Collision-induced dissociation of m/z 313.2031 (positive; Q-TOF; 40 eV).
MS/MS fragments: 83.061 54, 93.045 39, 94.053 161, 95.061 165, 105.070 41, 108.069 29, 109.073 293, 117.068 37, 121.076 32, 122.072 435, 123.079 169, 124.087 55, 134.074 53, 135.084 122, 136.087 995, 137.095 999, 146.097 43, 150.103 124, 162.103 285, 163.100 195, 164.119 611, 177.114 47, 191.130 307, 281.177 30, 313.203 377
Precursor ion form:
[M+H]+
Parent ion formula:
C18H25N4O+
Precursor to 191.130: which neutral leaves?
C8H10O
Proposed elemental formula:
C18H24N4O
Total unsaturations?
9
Connectivity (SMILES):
C(C(OC)c1ccccc1)N1CCN(c2ccnc(C)n2)CC1
Library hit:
4-[4-(2-methoxy-2-phenylethyl)piperazin-1-yl]-2-methylpyrimidine
